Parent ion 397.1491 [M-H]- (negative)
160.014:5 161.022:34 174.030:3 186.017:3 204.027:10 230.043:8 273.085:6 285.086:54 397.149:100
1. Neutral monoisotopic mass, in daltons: 398.1566
2. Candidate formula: C18H21F3N4O3
3. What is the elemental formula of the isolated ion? C18H20F3N4O3-
4. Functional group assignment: amide, phenol, tertiary amine, benzene ring, piperazine, trifluoromethyl
5. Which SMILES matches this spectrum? C1CN(C(=O)c2ccc(C(F)(F)F)cc2O)CCN1Cc1nc(C(C)C)no1
6. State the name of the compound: 2-(4-{[3-(propan-2-yl)-1,2,4-oxadiazol-5-yl]methyl}piperazine-1-carbonyl)-5-(trifluoromethyl)phenol
7. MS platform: Bruker timsTOF Pro 2
8. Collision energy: stepped 20/40/60 eV
9. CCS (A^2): 198.9
